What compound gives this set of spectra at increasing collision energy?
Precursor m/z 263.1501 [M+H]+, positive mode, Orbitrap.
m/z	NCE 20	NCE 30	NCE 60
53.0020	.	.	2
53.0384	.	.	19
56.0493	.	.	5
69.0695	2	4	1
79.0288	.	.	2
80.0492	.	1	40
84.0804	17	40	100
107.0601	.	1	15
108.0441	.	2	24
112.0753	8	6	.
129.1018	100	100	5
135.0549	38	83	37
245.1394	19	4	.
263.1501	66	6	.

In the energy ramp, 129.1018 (C6H13N2O+) starts as the base peak and 84.0804 (C5H10N+) ends as it.
Interpreted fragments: 245.1394 C13H17N4O+; 135.0549 C7H7N2O+; 129.1018 C6H13N2O+; 108.0441 C6H6NO+; 107.0601 C6H7N2+; 84.0804 C5H10N+; 80.0492 C5H6N+; 53.0384 C4H5+
Assigned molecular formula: C13H18N4O2
Give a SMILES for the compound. CCc1ncncc1C(=O)NC1CCCCNC1=O
